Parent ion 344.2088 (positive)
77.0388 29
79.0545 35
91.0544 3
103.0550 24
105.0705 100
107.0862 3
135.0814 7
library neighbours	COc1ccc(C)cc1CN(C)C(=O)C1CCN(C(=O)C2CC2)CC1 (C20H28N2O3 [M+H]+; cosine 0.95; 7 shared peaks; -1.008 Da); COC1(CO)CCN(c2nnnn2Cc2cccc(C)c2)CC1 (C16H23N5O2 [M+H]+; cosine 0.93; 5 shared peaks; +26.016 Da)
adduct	[M+H]+
candidate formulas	C9H27FN9O2P (+1.7 ppm), C18H25N5O2 (+2.0 ppm), C15H29N5O2S (-7.8 ppm), C13H23F2N9 (-8.5 ppm); 29 CHNOPSFCl formulas within 10 ppm
formula	C18H25N5O2
groups	amide, methoxy, tertiary amine, benzene ring, piperazine
smiles	COc1ccc(C)cc1CN1CCN(C(=O)CCn2cncn2)CC1
instrument	Bruker timsTOF Pro 2
collision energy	60 eV
ccs	180.4
